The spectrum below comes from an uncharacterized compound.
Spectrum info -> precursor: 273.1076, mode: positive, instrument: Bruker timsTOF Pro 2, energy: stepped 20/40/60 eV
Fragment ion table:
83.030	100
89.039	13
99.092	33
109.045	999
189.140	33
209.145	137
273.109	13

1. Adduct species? [M+H]+
2. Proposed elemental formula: C12H17FN2O2S
3. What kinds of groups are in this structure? secondary amine, sulfonamide, benzene ring, piperazine, aryl fluoride
4. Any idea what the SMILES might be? CC1CN(S(=O)(=O)Cc2ccc(F)cc2)CCN1
